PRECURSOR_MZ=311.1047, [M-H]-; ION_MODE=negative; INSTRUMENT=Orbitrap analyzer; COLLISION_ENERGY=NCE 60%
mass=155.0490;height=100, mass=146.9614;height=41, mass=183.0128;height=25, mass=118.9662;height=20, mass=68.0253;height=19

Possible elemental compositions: C11H22Cl2N4O2 (0.0 ppm), C18H12N6 (-1.2 ppm), C11H18F2N2O6 (-4.2 ppm), C8H21N6O3PS (-4.4 ppm); 23 CHNOPSFCl formulas within 5 ppm
Anyone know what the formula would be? C18H12N6
Precursor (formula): C18H11N6-
Annotated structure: c1cncc(-c2ccnc3nc(-c4c[nH]c5ccccc45)nn23)c1
